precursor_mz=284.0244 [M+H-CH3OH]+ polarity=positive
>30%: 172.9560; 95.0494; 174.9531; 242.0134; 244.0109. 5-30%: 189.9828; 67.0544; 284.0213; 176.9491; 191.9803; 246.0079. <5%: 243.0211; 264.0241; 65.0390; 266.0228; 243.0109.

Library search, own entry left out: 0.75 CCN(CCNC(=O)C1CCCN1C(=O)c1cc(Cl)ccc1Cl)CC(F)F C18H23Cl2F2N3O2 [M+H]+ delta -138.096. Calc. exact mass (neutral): 315.0429. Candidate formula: C14H15Cl2NO3. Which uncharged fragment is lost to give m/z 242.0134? C2H2O. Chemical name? methyl 3-cyclopropyl-3-[(2,3-dichlorophenyl)formamido]propanoate. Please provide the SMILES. COC(=O)CC(NC(=O)c1cccc(Cl)c1Cl)C1CC1. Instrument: Bruker timsTOF Pro 2. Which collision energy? 20 eV. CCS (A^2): 157.2.
